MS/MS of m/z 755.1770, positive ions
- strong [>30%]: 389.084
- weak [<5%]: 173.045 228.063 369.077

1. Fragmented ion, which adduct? [2M+Na]+
2. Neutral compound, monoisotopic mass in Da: 366.0940
3. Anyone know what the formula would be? C16H13F3N4O3
4. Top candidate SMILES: CC(Oc1ccccc1C(F)(F)F)C(=O)Nc1nnc(-c2ccoc2)[nH]1
5. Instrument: Bruker timsTOF Pro 2
6. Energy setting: 40 eV
7. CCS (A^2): 264.1
